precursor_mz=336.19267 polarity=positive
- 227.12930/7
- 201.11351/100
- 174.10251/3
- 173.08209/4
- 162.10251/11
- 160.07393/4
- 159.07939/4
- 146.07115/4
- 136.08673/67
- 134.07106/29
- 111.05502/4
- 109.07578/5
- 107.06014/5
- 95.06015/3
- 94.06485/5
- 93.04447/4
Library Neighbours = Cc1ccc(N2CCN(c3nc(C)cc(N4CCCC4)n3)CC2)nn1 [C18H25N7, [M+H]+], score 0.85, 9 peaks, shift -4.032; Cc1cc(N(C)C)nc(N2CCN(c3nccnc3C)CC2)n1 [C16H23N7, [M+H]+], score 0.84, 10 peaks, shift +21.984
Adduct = [M+H]+
Formula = C18H21N7
Precursor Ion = C18H22N7+
Groups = piperazine, pyrazole, pyrimidine
Smiles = n1c(C)ccnc1N1CCN(c2nccn3nc(C4CC4)cc23)CC1
Instrument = Orbitrap ID-X
Collision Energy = NCE 60
